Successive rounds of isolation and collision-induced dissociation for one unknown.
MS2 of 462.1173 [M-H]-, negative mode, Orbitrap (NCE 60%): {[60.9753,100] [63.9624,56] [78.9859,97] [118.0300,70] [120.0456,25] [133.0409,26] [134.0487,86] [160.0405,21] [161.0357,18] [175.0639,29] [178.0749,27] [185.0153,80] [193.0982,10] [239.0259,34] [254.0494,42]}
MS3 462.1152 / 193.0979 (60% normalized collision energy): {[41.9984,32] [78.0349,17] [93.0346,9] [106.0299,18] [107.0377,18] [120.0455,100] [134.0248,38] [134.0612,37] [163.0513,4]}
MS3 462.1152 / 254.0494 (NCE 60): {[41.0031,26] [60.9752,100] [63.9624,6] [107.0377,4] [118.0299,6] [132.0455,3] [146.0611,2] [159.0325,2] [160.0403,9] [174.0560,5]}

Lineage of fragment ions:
C21H24N3O5S2-, minus C11H11NO3S2 gives C10H13N2O2-
C21H24N3O5S2-, minus C10H12N2OS gives C11H12NO4S-
{"formula": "C21H25N3O5S2", "smiles": "COc1ccc(N(C(C)C(=O)NN=Cc2ccc(OC3CSC3)cc2)S(C)(=O)=O)cc1"}
